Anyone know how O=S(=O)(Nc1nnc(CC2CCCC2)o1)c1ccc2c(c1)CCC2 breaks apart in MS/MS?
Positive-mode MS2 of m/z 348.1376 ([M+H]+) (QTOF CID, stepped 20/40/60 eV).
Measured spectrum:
91.0545|29 = C7H7+;
115.0547|57 = C9H7+;
117.0704|100 = C9H9+;
145.0765|7;
181.0325|23 = C9H9O2S+;
348.1389|70 = C17H22N3O3S+
CCS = 188.5
